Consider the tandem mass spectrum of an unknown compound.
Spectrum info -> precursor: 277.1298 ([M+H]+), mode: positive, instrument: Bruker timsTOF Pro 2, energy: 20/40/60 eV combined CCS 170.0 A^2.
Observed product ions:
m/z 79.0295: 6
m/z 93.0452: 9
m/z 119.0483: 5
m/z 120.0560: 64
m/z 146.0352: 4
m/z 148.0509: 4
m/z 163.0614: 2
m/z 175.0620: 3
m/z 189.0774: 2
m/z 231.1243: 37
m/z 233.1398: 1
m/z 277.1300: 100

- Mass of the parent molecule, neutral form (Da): 276.1222
- Which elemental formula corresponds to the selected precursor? C13H17N4O3+
- For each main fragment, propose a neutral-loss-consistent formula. 231.1243 C12H15N4O+; 175.0620 C8H7N4O+; 148.0509 C7H6N3O+; 146.0352 C7H4N3O+; 120.0560 C6H6N3+
- Ion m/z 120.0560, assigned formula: C6H6N3+
- Which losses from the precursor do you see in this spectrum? CH2O2 (formic acid (or H2O + CO)) to 231.1243
- Suggest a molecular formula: C13H16N4O3
- What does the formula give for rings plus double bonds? 8
- Contained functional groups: carboxylic acid; amide; imidazole
- Tentative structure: CC(C)CC(NC(=O)c1cnc2cccnn12)C(=O)O
